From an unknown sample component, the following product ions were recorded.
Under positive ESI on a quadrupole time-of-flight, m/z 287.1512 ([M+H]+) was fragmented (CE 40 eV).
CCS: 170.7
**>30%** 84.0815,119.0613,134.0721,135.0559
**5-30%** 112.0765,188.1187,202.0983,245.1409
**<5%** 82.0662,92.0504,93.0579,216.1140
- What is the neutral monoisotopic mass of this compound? 286.1430
- Formula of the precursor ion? C15H19N4O2+
- Assign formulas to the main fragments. 202.0983 C11H12N3O+, 135.0559 C7H7N2O+, 134.0721 C7H8N3+, 119.0613 C7H7N2+, 84.0815 C5H10N+
- Any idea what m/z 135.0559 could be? C7H7N2O+
- Which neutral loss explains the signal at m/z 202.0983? C4H7NO
- Give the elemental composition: C15H18N4O2
- rdbe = 9
- Functional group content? amide, pyridine, pyrrolidine
- What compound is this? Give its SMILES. N1(C(C)=O)CCC(C)(c2nc(-c3ccc(C)nc3)no2)C1
